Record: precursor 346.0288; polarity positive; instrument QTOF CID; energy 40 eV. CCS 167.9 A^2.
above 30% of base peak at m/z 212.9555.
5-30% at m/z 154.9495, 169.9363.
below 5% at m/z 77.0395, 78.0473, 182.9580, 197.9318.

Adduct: [M+H]+
Formula: C13H16BrNO5
Smiles: COC(=O)C(C)(O)CNC(=O)c1ccc(Br)cc1OC
